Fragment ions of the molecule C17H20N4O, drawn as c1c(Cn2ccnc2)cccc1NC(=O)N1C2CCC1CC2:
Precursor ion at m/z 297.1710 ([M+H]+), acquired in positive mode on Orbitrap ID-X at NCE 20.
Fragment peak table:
Major, > 30 %: 297.1714 [C17H21N4O+], 229.1338 [C14H17N2O+], 200.0819 [C11H10N3O+] | Minor, ≤ 5 %: 132.0449 [C8H6NO+], 98.0963 [C6H12N+]
